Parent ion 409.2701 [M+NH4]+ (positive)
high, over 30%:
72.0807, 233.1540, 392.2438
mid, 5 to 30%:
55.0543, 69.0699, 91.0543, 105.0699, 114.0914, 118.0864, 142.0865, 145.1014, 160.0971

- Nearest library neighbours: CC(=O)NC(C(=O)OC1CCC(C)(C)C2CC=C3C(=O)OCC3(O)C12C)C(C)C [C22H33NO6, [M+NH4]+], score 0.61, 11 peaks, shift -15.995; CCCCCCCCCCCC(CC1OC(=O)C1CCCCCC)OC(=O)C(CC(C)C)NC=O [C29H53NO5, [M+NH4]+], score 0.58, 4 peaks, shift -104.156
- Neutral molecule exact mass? 391.2359
- Neutral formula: C22H33NO5
- Peak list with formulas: 392.2438 C22H34NO5+; 233.1540 C15H21O2+; 160.0971 C7H14NO3+; 118.0864 C5H12NO2+; 114.0914 C6H12NO+; 91.0543 C7H7+; 72.0807 C4H10N+; 55.0543 C4H7+
- Any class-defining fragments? 72.0807 = valine immonium, 69.0699 = prenyl cation
- Ring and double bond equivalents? 7
- Molecular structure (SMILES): CC(=O)NC(C(=O)OC1CCC(C)(C)C2CCC3=C(COC3=O)C12C)C(C)C
- What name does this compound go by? Purpuride
- MS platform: Orbitrap ID-X, MSn scans merged into one pseudo-MS2
- Energy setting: stepped or merged NCE 15/20/40/60
